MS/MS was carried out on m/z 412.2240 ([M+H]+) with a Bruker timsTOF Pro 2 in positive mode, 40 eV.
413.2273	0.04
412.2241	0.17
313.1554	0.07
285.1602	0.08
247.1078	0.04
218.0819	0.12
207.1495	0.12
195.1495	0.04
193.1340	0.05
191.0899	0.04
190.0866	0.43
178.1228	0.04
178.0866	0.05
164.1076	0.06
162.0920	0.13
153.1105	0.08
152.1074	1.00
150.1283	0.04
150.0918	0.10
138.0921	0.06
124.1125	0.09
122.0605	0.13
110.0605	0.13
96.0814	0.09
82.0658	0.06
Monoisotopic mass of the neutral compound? 411.2158
What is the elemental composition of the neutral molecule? C23H29N3O4
The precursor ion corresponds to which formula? C23H30N3O4+
Q: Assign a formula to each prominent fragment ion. 218.0819 C12H12NO3+, 207.1495 C12H19N2O+, 190.0866 C11H12NO2+, 162.0920 C10H12NO+, 152.1074 C9H14NO+, 150.0918 C9H12NO+, 122.0605 C7H8NO+, 110.0605 C6H8NO+
From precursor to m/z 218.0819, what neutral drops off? C11H18N2O
Which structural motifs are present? amide; lactam; benzene ring; piperidine
Compound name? 1-cyclopropyl-6-{2-[3-(2-oxopyrrolidin-1-yl)phenoxy]acetyl}-decahydro-1,6-naphthyridin-2-one
Give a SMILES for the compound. O=C(COc1cccc(N2CCCC2=O)c1)N1CCC2C(CCC(=O)N2C2CC2)C1
